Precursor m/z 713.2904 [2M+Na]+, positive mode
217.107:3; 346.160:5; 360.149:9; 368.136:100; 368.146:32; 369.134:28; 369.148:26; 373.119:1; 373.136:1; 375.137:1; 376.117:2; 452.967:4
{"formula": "C18H23N3O2S", "rdbe": "9", "instrument": "Bruker timsTOF Pro 2", "collision_energy": "40 eV", "ccs": "269.0"}
